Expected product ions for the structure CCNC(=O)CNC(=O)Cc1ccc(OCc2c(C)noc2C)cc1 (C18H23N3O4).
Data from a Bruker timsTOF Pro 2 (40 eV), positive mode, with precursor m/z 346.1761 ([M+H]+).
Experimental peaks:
{68.0503, 6}
{82.0653, 3}
{103.0869, 33}
{107.0498, 24}
{110.0606, 100}
{133.0291, 4}
{133.0659, 2}
{134.0370, 4}
{244.0981, 33}
